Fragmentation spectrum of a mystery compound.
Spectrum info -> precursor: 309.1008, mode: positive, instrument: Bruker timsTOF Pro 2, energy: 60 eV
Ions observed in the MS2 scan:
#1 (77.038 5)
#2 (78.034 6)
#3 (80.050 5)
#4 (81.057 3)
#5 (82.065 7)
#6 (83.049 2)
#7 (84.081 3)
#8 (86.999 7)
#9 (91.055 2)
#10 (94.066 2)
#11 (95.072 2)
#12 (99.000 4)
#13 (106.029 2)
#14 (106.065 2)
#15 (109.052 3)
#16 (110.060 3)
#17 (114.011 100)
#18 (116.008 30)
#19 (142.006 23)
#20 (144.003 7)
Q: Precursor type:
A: [M+H]+
Q: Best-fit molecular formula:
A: C15H17ClN2O3
Q: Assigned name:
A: N-(3-chloro-2-hydroxyphenyl)-2-(3,5-diethyl-1,2-oxazol-4-yl)acetamide
Q: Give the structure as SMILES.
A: CCc1noc(CC)c1CC(=O)Nc1cccc(Cl)c1O
